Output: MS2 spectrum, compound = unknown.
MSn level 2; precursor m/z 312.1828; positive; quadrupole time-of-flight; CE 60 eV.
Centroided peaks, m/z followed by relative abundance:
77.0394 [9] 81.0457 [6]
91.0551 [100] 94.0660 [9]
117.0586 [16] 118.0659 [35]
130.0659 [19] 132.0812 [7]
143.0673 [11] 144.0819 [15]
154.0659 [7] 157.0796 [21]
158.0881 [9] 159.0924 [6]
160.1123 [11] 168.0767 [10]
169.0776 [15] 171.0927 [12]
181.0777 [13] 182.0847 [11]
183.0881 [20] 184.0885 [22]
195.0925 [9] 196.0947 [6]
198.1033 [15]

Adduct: [M+H]+
Neutral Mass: 311.1746
Precursor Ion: C17H22N5O+
Fragments: 198.1033 C12H12N3+, 184.0885 C11H10N3+, 182.0847 C12H10N2+, 181.0777 C12H9N2+, 171.0927 C11H11N2+, 169.0776 C11H9N2+, 94.0660 C6H8N+, 91.0551 C7H7+
Diagnostic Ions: 77.0394 = phenyl
Formula: C17H21N5O
Rdbe: 10
Smiles: CCCc1c(NCc2nc(C)no2)cnn1-c1ccccc1C
